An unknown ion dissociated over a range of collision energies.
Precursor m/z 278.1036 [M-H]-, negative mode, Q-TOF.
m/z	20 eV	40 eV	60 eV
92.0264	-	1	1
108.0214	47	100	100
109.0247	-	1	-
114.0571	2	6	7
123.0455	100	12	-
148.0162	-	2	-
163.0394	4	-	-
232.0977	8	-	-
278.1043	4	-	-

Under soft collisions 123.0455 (C7H7O2-) leads; under hard collisions 108.0214 (C6H4O2-) leads.
Molecular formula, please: C14H17NO5
Propose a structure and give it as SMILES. COc1ccccc1OCC(=O)N1CCCC1C(=O)O
